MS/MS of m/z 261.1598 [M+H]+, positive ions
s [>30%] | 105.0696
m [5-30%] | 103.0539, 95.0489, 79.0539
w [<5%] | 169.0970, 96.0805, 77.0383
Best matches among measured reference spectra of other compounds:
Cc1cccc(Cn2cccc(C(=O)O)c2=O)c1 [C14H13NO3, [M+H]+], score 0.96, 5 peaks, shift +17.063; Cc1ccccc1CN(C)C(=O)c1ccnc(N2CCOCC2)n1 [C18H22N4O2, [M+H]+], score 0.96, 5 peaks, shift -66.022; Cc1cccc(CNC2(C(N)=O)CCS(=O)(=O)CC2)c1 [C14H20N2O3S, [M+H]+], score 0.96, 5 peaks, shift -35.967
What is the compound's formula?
C15H20N2O2
Annotate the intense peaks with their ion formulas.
105.0696 C8H9+, 103.0539 C8H7+, 96.0805 C6H10N+, 95.0489 C6H7O+, 79.0539 C6H7+, 77.0383 C6H5+
Mass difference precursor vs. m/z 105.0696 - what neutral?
C7H12N2O2
Which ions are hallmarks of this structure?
77.0383 = phenyl
So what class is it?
Azaspirodecane derivatives
Contained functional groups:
tertiary amine, carbamate, benzene ring, piperidine
SMILES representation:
O=C1NCC2(CCN(CCc3ccccc3)CC2)O1
What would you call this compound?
fenspiride
Which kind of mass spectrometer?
Orbitrap ID-X
Energy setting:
NCE 60
